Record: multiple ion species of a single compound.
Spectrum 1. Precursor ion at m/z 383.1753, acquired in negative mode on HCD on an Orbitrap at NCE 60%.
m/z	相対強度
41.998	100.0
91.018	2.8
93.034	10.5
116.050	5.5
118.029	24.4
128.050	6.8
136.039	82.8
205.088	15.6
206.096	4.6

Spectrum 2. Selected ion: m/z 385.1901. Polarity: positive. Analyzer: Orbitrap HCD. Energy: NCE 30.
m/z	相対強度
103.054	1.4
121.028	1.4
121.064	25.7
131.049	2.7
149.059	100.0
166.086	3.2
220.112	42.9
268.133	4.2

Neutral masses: 384.1826 from 383.1753 as [M-H]-, 384.1828 from 385.1901 as [M+H]+.
FORMULA: C25H24N2O2
FRAGMENTS: from the [M+H]+ precursor, 268.133 C17H18NO2+; 220.112 C16H14N+; 166.086 C9H12NO2+; 149.059 C9H9O2+; 121.064 C8H9O+
SMILES: CCOc1ccccc1C(=O)NCC(c1ccccc1)c1c[nH]c2ccccc12
